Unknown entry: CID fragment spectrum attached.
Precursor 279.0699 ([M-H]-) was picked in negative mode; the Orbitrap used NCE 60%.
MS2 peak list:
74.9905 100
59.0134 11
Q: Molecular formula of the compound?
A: C14H16O4S
Q: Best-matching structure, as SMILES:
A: CC(=O)SCC(CC(=O)c1ccc(C)cc1)C(=O)O
Q: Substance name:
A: Esonarimod
